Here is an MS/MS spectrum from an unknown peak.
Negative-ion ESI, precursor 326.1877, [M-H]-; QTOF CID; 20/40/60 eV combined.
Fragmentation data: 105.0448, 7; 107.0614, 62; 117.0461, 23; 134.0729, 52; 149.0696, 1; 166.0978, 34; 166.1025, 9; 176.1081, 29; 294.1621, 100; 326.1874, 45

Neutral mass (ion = [M-H]-): 326.1877 + 1.0073 = 327.1950 Da.
27 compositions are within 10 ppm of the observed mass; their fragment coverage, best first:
C19H25N3O2 +0.9 ppm, 95%
C16H26FN3O3 -2.6 ppm, 95%
C12H22FN9O +5.6 ppm, 66%
C16H29N3O2S -9.4 ppm, 66%
Tie-break: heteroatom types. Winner C19H25N3O2 (+0.9 ppm, RDBE 9); runner-up C16H26FN3O3 needs more element kinds.
Fragment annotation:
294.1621 C18H20N3O-, loss of methanol (CH4O)
176.1081 C11H14NO-, loss of C8H10N2O
166.0978 C8H12N3O-, loss of C11H12O
134.0729 C7H8N3-, loss of C12H16O2
107.0614 C6H7N2-, loss of C13H17NO2
Product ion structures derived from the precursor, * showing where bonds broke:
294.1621 *C1CC(c2ncc[nH]2)N(C(=O)CCc2cc(C)cc(C)c2)C1
176.1081 *N(*)C(=O)CCc1cc(C)cc(C)c1
166.0978 *N1CC(OC)CC1c1ncc[nH]1
134.0729 *C1CC(c2ncc[nH]2)N(*)C1
The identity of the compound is COC1CC(c2ncc[nH]2)N(C(=O)CCc2cc(C)cc(C)c2)C1, formula C19H25N3O2.
